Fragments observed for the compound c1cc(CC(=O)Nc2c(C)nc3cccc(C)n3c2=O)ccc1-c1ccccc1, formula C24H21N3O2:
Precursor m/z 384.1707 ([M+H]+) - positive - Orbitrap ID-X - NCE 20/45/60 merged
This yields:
ProductMz intensity     label
 167.0854      1000   C13H11+
 384.1704       939 C24H22N3O2+
 147.0914       798  C9H11N2+
 190.0973       470 C10H12N3O+
 145.0758       210   C9H9N2+
 366.1593       201 C24H20N3O+
 110.0597       124
 186.1025       109 C11H12N3+
